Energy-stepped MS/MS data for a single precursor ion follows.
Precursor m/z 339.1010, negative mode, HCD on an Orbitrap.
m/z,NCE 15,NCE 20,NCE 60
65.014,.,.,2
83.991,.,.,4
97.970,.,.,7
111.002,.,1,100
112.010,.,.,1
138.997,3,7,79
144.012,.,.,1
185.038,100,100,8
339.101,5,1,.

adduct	[M-H]-
fragments	138.997 C5H3N2OS-; 111.002 C4H3N2S-
formula	C15H20N2O5S
smiles	CCOC(=O)c1sc(NC(=O)C2CCCCC2C(=O)O)nc1C
